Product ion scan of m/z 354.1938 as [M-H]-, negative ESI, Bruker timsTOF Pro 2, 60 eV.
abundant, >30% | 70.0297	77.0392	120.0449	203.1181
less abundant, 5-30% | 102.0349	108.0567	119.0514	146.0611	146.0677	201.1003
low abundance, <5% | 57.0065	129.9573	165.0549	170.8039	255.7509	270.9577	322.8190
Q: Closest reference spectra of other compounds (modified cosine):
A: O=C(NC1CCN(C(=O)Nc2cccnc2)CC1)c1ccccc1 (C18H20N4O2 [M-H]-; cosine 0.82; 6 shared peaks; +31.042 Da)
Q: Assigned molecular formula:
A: C19H25N5O2
Q: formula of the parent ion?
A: C19H24N5O2-
Q: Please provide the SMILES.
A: CC(C)n1cc(NC(=O)N2CCC(NC(=O)c3ccccc3)CC2)cn1
